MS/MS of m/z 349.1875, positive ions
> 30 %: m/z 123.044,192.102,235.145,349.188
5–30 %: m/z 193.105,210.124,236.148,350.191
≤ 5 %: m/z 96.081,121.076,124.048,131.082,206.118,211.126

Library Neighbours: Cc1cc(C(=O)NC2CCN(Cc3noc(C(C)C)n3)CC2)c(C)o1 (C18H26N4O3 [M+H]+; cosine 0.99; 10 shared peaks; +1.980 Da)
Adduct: [M+H]+
Formula: C17H24N4O4
Smiles: C1CC(NC(=O)c2cc(C)oc2C)CCN1Cc1noc(COC)n1
Name: N-(1-{[5-(methoxymethyl)-1,2,4-oxadiazol-3-yl]methyl}piperidin-4-yl)-2,5-dimethylfuran-3-carboxamide
Instrument: Bruker timsTOF Pro 2
Collision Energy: 20 eV
Ccs: 187.8
